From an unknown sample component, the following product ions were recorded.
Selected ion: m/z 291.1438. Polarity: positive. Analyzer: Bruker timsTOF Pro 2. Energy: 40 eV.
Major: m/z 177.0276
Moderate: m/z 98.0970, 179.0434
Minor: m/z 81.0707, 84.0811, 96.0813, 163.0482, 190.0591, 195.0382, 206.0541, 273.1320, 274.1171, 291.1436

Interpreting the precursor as [M+H]+ gives M = 291.1438 - 1.0073, i.e. 290.1365 Da.
Mass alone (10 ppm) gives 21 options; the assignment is C12H17F3N4O, error +3.7 ppm, RDBE 5.
Fragment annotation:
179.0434 C6H6F3N2O+, loss of C6H12N2
177.0276 C6H4F3N2O+, loss of C6H14N2
98.0970 C6H12N+, loss of C6H6F3N3O
Compound: C(F)(F)(F)Cn1ccc(C(=O)NCC2CCCNC2)n1; Formula: C12H17F3N4O
